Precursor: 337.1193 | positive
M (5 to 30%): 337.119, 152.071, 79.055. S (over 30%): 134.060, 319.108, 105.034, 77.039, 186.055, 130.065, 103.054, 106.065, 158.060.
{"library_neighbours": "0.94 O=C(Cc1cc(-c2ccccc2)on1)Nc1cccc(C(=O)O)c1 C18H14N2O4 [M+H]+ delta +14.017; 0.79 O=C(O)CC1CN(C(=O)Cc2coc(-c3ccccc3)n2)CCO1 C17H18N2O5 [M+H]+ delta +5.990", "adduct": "[M+H]+", "candidate_formulas": "C17H21FN2S2 (-3.0 ppm), C19H16N2O4 (+3.0 ppm), C11H21ClN6O2S (-4.5 ppm), C11H23F3N2O2S2 (-9.8 ppm); 80 CHNOPSFCl formulas within 10 ppm", "formula": "C19H16N2O4", "neutral_losses": "H2O (water) to 319.108", "diagnostic_ions": "105.034 = benzoyl, 77.039 = phenyl", "rdbe": "13", "groups": "carboxylic acid, amide, benzene ring", "smiles": "c1ccc(-c2cc(CC(=O)Nc3cccc(C(=O)O)c3C)no2)cc1", "instrument": "Bruker timsTOF Pro 2", "collision_energy": "stepped 20/40/60 eV", "ccs": "185.3"}
